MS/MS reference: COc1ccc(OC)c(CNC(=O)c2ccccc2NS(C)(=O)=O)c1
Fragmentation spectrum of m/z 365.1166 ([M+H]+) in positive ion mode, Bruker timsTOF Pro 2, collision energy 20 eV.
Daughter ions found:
121.0656 (5)
123.0808 (2)
151.0760 (100)
198.0226 (7)
